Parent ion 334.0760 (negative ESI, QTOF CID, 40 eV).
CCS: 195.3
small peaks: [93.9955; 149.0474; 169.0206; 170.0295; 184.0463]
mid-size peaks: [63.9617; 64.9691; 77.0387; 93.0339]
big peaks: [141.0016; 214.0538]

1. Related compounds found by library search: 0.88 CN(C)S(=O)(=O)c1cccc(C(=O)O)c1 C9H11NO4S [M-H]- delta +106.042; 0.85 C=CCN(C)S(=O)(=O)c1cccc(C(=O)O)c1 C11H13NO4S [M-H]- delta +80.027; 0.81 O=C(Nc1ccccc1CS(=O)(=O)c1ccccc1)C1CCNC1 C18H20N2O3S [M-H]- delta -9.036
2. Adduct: [M-H]-
3. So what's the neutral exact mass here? 335.0827
4. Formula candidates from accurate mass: C9H23ClN3O4PS (-0.8 ppm), C16H17NO5S (+1.6 ppm), C9H17F3N3O5P (-7.5 ppm); 81 CHNOPSFCl formulas within 10 ppm
5. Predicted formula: C16H17NO5S
6. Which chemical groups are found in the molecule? carboxylic acid, methoxy, sulfonamide, benzene ring
7. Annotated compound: 3-{[(2-methoxyphenyl)methyl](methyl)sulfamoyl}benzoic acid
8. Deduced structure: COc1ccccc1CN(C)S(=O)(=O)c1cccc(C(=O)O)c1
